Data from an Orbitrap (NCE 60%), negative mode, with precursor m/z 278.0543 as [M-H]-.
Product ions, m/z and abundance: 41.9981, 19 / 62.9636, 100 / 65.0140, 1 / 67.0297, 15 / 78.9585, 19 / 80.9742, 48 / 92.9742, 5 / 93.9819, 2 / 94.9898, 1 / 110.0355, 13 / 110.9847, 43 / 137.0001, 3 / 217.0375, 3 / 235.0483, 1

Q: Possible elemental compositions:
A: C13H8F3N3O (-1.3 ppm), C8H14N3O6P (-1.6 ppm), C15H12ClF2N (-3.8 ppm), C6H5F4N9 (+4.2 ppm), C8H6FN9O2 (-4.6 ppm); 18 CHNOPSFCl formulas within 5 ppm
Q: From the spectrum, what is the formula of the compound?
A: C8H14N3O6P
Q: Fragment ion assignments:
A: 110.9847 CH4O4P-; 80.9742 H2O3P-; 62.9636 O2P-
Q: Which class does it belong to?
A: Pyrimidines and pyrimidine derivatives
Q: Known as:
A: Cidofovir
Q: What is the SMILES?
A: n1c(N)ccn(CC(CO)OCP(=O)(O)O)c1=O
